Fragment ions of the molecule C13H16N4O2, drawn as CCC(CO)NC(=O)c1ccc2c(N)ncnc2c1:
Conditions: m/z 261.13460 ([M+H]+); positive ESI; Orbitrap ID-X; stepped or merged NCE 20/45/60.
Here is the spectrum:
117.04438 89
144.05530 165 C8H6N3+
145.06315 231 C8H7N3+
162.06594 41
172.05034 229 C9H6N3O+
189.07693 265 C9H9N4O+
190.06090 56
261.13451 999 C13H17N4O2+
